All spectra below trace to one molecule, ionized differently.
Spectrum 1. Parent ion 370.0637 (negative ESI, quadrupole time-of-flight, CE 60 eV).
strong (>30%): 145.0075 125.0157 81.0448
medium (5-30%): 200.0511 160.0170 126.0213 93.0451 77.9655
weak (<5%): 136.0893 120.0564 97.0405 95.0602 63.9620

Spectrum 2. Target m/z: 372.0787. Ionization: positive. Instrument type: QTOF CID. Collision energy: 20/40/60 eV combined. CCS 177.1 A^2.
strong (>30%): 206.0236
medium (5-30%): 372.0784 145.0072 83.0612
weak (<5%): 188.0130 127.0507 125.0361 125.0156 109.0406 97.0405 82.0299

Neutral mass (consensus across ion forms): 371.0710 from 370.0637 as [M-H]-, 371.0714 from 372.0787 as [M+H]+
formula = C15H18ClN3O4S
fragments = from the [M-H]- precursor, 145.0075 C4H5N2O2S-; 125.0157 C7H6Cl-; 93.0451 C5H5N2-; 81.0448 C4H5N2-; 77.9655 NO2S-
smiles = Cn1ncc(C(=O)O)c1S(=O)(=O)NC(C)(C)Cc1ccccc1Cl
